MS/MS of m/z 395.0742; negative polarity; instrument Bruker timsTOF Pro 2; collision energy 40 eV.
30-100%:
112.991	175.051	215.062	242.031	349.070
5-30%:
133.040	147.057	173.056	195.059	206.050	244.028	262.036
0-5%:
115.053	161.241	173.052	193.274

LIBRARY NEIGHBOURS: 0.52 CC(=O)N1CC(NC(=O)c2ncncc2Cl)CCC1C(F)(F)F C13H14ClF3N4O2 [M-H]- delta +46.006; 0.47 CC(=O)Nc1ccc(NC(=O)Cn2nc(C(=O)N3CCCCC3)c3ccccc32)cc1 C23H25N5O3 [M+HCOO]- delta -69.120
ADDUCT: [M+HCOO]-
CANDIDATE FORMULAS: C13H14ClF3N4O2 (+0.7 ppm), C17H11FN6S (+2.9 ppm), C10H19N6O2PS2 (+3.3 ppm), C16H13ClF2N4O (+4.0 ppm); 124 CHNOPSFCl formulas within 10 ppm
FORMULA: C13H14ClF3N4O2
FRAGMENTS: 349.070 C13H13ClF3N4O2-, 262.036 C10H8ClF3N3-, 147.057 C8H7N2O-, 112.991 C4H2ClN2-
NEUTRAL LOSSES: CH2O2 (formic acid from the adduct) to 349.070
SMILES: CC(=O)NC1CCC(C(F)(F)F)N(C(=O)c2ncncc2Cl)C1
